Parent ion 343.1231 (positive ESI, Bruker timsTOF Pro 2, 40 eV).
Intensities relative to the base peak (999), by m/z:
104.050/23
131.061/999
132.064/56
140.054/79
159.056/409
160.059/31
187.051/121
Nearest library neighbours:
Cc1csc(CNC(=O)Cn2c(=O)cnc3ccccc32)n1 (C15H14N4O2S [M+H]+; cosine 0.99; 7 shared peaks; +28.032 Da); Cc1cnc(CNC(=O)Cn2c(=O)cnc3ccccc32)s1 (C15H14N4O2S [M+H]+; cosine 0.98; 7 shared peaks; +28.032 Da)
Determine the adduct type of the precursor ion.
[M+H]+
Neutral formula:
C17H18N4O2S
Annotate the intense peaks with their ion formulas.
187.051 C10H7N2O2+; 159.056 C9H7N2O+; 140.054 C7H10NS+; 131.061 C8H7N2+
Anyone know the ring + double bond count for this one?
11
Which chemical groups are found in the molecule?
amide; benzene ring; thiazole
SMILES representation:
n1cc(=O)n(CC(=O)NCc2nc(C(C)C)cs2)c2ccccc12
What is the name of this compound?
2-(2-oxo-1,2-dihydroquinoxalin-1-yl)-N-{[4-(propan-2-yl)-1,3-thiazol-2-yl]methyl}acetamide
